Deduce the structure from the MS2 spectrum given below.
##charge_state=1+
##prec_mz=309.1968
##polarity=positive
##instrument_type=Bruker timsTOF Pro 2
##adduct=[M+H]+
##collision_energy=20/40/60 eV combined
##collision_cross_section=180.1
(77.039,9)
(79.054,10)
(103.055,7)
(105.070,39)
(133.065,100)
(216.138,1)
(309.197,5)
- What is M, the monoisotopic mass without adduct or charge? 308.1889
- Key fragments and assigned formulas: 133.065 C9H9O+, 105.070 C8H9+, 79.054 C6H7+
- Key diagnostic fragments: 77.039 = phenyl
- What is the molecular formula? C20H24N2O
- Annotation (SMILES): Cc1ccc(C(=O)N2CCC(Nc3ccccc3)CC2)c(C)c1
